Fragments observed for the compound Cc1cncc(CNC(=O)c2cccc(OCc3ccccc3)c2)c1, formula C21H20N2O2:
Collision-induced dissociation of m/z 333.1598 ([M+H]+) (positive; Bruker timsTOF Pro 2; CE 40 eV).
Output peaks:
strong (>30%): 121.0289 121.0767 242.1055
medium (5-30%): 91.0548 149.0717 214.1103 225.1027 241.0978
CCS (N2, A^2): 188.7
